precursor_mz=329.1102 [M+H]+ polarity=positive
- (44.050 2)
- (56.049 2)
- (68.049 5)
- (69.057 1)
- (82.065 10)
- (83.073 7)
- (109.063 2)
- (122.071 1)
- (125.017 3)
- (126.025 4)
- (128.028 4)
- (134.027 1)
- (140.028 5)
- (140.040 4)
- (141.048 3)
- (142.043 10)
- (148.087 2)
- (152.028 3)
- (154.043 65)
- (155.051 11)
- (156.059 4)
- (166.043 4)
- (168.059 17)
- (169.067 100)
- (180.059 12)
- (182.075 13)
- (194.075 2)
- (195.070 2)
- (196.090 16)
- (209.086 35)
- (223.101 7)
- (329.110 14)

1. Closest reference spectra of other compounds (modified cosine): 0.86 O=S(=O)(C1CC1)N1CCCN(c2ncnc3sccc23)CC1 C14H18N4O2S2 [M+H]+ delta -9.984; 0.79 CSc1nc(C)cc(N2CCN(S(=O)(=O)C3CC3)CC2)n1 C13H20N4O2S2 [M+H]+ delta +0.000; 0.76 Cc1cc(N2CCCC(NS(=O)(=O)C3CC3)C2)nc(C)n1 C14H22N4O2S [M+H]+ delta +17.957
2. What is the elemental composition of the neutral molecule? C13H20N4O2S2
3. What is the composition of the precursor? C13H21N4O2S2+
4. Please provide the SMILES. CSc1nccc(N2CCCN(S(=O)(=O)C3CC3)CC2)n1
5. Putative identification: 1-(cyclopropanesulfonyl)-4-[2-(methylsulfanyl)pyrimidin-4-yl]-1,4-diazepane
6. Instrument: Orbitrap ID-X
7. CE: NCE 60
